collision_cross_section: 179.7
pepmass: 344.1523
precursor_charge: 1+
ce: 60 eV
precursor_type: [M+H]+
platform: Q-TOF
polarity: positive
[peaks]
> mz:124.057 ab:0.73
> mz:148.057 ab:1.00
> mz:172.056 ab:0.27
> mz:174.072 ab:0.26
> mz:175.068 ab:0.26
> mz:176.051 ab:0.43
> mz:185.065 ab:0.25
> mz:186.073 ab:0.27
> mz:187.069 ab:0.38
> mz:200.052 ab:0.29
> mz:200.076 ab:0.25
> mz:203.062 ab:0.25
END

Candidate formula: C17H18FN5O2
SMILES: NC(=O)Cn1cc(C(=O)N2CC3(CCCC3)c3c(F)cccc32)nn1
